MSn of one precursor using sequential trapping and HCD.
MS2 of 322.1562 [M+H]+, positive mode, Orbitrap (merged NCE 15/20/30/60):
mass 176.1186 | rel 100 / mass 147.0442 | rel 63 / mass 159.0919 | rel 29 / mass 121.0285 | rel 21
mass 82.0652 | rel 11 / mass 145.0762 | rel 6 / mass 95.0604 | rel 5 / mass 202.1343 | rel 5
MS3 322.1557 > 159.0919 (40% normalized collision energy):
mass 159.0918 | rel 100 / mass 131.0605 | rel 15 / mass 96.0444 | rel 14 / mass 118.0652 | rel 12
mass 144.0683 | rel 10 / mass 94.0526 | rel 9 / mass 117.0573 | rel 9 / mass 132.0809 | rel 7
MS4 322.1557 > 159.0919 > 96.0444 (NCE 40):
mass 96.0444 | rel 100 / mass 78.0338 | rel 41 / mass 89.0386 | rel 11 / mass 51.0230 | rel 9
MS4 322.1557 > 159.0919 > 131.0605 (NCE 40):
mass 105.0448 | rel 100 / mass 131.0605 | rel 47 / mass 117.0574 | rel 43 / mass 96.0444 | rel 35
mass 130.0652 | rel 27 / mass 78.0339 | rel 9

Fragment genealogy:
C19H20N3O2+ -(C9H9NO2)-> C10H11N2+ -(C2H4)-> C8H7N2+
{"formula": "C19H19N3O2", "name": "1-(2-hydroxyphenyl)-3-[5-(pyridin-2-yl)-2,5-diazabicyclo[2.2.1]heptan-2-yl]prop-2-en-1-one", "smiles": "O=C(C=CN1CC2CC1CN2c1ccccn1)c1ccccc1O"}
